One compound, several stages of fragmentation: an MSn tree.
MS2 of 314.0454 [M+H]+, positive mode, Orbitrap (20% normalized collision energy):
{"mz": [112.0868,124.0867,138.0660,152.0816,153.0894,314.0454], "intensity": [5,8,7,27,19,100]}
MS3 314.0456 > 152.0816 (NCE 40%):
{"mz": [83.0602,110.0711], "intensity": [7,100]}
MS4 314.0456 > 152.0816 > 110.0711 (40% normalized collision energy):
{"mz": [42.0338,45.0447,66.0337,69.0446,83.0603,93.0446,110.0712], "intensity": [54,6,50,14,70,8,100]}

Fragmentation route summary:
C13H14Cl2N3O2+ -(C6H4Cl2O)-> C7H10N3O+ -(C2H2O)-> C5H8N3+
Question: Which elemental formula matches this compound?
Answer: C13H13Cl2N3O2
Question: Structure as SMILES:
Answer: Cc1cc(NC(=O)COc2ccc(Cl)cc2Cl)n(C)n1
